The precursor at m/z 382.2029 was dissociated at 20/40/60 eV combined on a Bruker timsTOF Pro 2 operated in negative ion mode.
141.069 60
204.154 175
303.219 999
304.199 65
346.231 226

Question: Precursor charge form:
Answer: [M+Cl]-
Question: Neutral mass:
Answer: 347.2321
Question: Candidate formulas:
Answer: C18H29N5O2 (+4.0 ppm), C13H27F2N9 (-6.5 ppm), C23H29N3 (-7.6 ppm), C17H33NO6 (+7.8 ppm); 13 CHNOPSFCl formulas within 10 ppm
Question: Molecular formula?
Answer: C18H29N5O2
Question: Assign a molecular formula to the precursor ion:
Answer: C18H29ClN5O2-
Question: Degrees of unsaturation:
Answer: 7
Question: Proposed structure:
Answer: C(CC)C(NC(N)=O)C(=O)Nc1cnc(N2CCCCC2C)c(C)c1
